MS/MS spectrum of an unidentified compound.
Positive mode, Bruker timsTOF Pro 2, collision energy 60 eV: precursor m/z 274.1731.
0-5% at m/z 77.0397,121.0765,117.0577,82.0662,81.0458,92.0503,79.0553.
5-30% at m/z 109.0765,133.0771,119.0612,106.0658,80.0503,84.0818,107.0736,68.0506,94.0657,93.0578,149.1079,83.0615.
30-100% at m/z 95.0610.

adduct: [M+H]+
formula: C13H21F2N3O
smiles: CC1(C)Cc2[nH]ncc2CN(CCOCC(F)F)C1
